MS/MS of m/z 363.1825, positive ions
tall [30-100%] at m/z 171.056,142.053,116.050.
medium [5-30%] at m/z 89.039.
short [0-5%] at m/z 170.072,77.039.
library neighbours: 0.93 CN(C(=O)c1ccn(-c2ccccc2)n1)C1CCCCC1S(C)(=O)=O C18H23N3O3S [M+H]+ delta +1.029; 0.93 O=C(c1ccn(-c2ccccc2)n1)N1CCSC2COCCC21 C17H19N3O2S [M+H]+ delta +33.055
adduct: [M+H]+
neutral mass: 362.1743
candidate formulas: C14H27F4N2O2P (+1.6 ppm), C21H22N4O2 (+2.6 ppm), C15H24F2N4O4 (-3.7 ppm), C18H26ClF3N2 (+4.3 ppm), C15H27ClN4O4 (+8.7 ppm); 65 CHNOPSFCl formulas within 10 ppm
formula: C21H22N4O2
smiles: COc1cccc(N2CCN(C(=O)c3ccn(-c4ccccc4)n3)CC2)c1
instrument: Bruker timsTOF Pro 2
collision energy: 60 eV
ccs: 194.8
